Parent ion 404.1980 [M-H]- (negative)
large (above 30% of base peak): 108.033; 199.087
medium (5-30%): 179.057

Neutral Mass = 405.2052
Candidate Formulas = C24H27N3O3 (+0.1 ppm), C14H25F2N9O3 (+1.1 ppm), C16H31N5O5S (+1.7 ppm); 38 CHNOPSFCl formulas within 5 ppm
Formula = C24H27N3O3
Fragments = 199.087 C12H11N2O-; 108.033 C5H4N2O-
Groups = urea; benzene ring; pyridine
Smiles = CC(C)(COCc1ccccc1)NC(=O)Nc1ccc(=O)n(Cc2ccccc2)c1
Instrument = Orbitrap ID-X
Collision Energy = merged NCE 20/30/60
